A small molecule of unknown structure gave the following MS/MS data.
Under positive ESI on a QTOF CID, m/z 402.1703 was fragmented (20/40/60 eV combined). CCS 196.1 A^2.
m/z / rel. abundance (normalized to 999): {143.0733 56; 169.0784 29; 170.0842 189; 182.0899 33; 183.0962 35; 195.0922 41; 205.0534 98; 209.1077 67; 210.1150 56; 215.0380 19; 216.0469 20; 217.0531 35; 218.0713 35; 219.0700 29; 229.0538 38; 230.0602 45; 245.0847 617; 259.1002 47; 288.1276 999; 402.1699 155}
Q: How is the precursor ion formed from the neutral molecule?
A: [M+H]+
Q: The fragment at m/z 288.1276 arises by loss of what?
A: C4H6N2O2
Q: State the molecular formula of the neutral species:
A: C20H24ClN5O2
Q: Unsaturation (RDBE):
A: 11
Q: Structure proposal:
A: n1c(COC)noc1CN1Cc2cnn(-c3ccccc3Cl)c2CC(C)(C)C1
